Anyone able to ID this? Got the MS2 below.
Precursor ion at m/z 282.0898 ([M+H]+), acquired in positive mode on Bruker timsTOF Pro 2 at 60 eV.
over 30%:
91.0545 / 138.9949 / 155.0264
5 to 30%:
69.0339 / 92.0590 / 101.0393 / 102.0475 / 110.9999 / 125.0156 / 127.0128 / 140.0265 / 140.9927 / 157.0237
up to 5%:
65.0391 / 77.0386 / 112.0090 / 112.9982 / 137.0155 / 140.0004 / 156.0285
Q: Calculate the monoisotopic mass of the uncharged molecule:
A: 281.0819
Q: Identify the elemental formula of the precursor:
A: C14H17ClNO3+
Q: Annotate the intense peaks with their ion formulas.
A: 155.0264 C8H8ClO+, 125.0156 C7H6Cl+, 91.0545 C7H7+
Q: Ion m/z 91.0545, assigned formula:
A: C7H7+
Q: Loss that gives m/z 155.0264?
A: C6H9NO2
Q: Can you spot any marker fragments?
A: 125.0156 = chlorobenzyl; 91.0545 = benzyl/tropylium; 77.0386 = phenyl
Q: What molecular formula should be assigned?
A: C14H16ClNO3
Q: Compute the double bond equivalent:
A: 7
Q: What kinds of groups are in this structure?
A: ester; amide; methoxy; benzene ring; aryl chloride
Q: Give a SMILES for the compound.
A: COC(=O)CC(NC(=O)C1CC1)c1ccc(Cl)cc1
Q: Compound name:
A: methyl 3-(4-chlorophenyl)-3-(cyclopropylformamido)propanoate
